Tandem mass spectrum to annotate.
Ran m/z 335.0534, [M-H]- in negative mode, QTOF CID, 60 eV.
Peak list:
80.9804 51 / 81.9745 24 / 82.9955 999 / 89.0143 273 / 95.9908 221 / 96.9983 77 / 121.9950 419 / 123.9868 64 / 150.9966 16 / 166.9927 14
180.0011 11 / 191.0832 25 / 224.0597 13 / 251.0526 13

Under [M-H]-, neutral M equals 335.0534 + 1.0073 = 336.0607 Da.
Candidates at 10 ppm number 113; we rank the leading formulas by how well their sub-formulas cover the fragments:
C15H16N2O3S2 +1.3 ppm, 100%
C12H17FN2O4S2 -2.1 ppm, 100%
C10H11F3N6O2S -2.8 ppm, 100%
C13H10F2N6OS +0.6 ppm, 99%
C14H16Cl2F2N2O -0.3 ppm, 98%
Fragment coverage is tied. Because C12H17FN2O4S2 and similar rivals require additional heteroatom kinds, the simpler C15H16N2O3S2 is chosen (+1.3 ppm; RDBE 9).
Annotated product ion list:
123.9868 C5H2NOS-, loss of C10H13NO2S
121.9950 C5H2N2S-, loss of C10H13O3S
95.9908 C4H2NS-, loss of C11H13NO3S
82.9955 C4H3S-, loss of C11H12N2O3S
80.9804 C4HS-, loss of C11H14N2O3S
Taken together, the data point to O=C(Nc1sccc1C(=O)NCC1CCCO1)c1cccs1 (C15H16N2O3S2).
